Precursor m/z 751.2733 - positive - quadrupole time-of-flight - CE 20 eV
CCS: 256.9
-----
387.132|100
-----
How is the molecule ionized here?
[2M+Na]+
Calculate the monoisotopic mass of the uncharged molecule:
364.1423
Formula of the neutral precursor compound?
C21H20N2O4
Exercise: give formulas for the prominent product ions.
387.132 C21H20N2NaO4+
